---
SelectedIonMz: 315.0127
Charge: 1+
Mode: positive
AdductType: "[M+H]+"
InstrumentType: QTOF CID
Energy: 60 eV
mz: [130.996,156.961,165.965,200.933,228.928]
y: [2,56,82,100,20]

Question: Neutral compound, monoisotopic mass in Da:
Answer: 314.0047
Question: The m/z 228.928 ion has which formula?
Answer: C9H3Cl2OS+
Question: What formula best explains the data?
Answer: C13H12Cl2N2OS
Question: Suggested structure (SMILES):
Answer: NC1CCN(C(=O)c2sc3cc(Cl)ccc3c2Cl)C1
